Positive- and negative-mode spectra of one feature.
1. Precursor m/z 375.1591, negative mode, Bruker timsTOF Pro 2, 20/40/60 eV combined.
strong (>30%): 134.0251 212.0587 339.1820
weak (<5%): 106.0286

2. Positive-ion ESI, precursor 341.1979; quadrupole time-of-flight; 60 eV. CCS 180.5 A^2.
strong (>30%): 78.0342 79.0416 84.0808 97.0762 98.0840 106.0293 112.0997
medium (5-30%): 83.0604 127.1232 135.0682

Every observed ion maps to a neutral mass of 340.1897 from 375.1591 as [M+Cl]-, 340.1906 from 341.1979 as [M+H]+.
{"formula": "C19H24N4O2", "fragments": "from the [M+H]+ precursor, 106.0293 C6H4NO+; 98.0840 C5H10N2+; 97.0762 C5H9N2+; 84.0808 C5H10N+; 78.0342 C5H4N+", "smiles": "CN1CCN(CCOc2ccc(NC(=O)c3ccncc3)cc2)CC1"}
